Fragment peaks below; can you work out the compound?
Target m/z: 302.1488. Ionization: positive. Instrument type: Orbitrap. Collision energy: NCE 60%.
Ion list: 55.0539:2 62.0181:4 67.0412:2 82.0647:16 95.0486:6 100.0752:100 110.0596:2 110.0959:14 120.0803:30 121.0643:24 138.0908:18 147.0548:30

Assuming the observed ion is [M+H]+, M is 302.1488 - 1.0073 = 301.1415 Da.
The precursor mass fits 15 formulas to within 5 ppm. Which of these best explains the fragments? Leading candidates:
C10H20N7O2P -0.3 ppm, 99%
C11H20ClN7O -0.9 ppm, 86%
C9H16FN9O2 +1.4 ppm, 99%
C16H19N3O3 -3.7 ppm, 99%
C14H18F3N3O +4.4 ppm, 99%
Candidate C16H19N3O3 preferred (-3.7 ppm, RDBE 9); candidates such as C10H20N7O2P achieve the same coverage only with more heteroatom kinds.
Formulas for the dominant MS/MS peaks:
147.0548 C8H7N2O+, loss of C8H13NO2
138.0908 C8H12NO+, loss of C8H8N2O2
121.0643 C8H9O+, loss of C8H11N3O2
120.0803 C8H10N+, loss of C8H10N2O3
110.0959 C7H12N+, loss of C9H8N2O3
100.0752 C5H10NO+, loss of C11H10N2O2
95.0486 C6H7O+, loss of C10H13N3O2
82.0647 C5H8N+, loss of C11H12N2O3
Annotation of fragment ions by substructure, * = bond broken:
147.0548 *n1cnc2ccccc2c1=O
138.0908 *CC(=O)CC1NCCCC1*
100.0752 *C1NCCCC1O
82.0647 *C1CCCNC1*
Matched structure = Febrifugine, C16H19N3O3, C1CNC(CC(=O)Cn2cnc3ccccc3c2=O)C(O)C1
Biosynthetic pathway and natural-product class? Alkaloids; Anthranilic acid alkaloids
Has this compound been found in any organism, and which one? Hydrangea febrifuga, Hydrangea macrophylla
